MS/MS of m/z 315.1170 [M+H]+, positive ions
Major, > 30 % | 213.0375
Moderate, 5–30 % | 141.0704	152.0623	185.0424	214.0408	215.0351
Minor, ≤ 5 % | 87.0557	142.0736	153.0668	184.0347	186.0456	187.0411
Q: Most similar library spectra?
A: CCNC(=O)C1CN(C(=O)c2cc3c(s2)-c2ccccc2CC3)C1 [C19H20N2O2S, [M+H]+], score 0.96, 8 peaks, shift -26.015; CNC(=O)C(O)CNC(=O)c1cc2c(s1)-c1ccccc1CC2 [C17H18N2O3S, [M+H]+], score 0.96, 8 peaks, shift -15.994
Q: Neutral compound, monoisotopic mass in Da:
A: 314.1089
Q: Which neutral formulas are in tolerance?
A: C14H16F6O (-2.6 ppm), C17H18N2O2S (+2.6 ppm), C16H23ClO2S (-3.2 ppm), C14H22ClF3S (+4.6 ppm), C19H19ClO2 (+7.5 ppm); 52 CHNOPSFCl formulas within 10 ppm
Q: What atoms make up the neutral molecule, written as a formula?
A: C17H18N2O2S
Q: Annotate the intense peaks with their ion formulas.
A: 213.0375 C13H9OS+, 185.0424 C12H9S+, 184.0347 C12H8S+
Q: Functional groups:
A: amide, benzene ring, thiophene
Q: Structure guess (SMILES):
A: CC(=O)NCCNC(=O)c1cc2c(s1)-c1ccccc1CC2
Q: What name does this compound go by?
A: N-[2-({4H,5H-naphtho[1,2-b]thiophen-2-yl}formamido)ethyl]acetamide
Q: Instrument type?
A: Bruker timsTOF Pro 2
Q: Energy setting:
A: 40 eV
Q: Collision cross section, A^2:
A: 176.4
